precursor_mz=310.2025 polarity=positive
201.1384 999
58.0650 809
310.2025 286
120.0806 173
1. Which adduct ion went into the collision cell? [M+H]+
2. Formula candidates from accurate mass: C14H28FNO5 (+0.2 ppm), C18H23N5 (-0.4 ppm), C15H32FNS2 (-2.6 ppm), C15H24FN5O (-4.1 ppm), C15H29F2NOS (+4.6 ppm); 7 CHNOPSFCl formulas within 5 ppm
3. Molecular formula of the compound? C18H23N5
4. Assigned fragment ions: 201.1384 C13H17N2+; 120.0806 C8H10N+; 58.0650 C3H8N+
5. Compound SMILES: c1ccc(N2CC3CN(Cc4nnc5n4CCC5)CC3C2)cc1
6. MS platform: Orbitrap ID-X
7. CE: NCE 30%
